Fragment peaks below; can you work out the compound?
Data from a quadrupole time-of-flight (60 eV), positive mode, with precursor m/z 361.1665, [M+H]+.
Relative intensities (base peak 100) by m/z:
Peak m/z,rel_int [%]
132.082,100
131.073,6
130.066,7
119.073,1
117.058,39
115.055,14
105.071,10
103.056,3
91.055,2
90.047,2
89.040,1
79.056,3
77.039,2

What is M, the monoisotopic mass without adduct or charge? 360.1586. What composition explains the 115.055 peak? C9H7+. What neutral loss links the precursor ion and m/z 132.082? C12H11N3O2. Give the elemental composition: C21H20N4O2. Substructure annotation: amide, aniline nitrogen, benzene ring, pyrimidine. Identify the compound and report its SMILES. c1ccnc(Oc2ccc(NC(=O)CN3CCc4ccccc43)c(C)c2)n1.
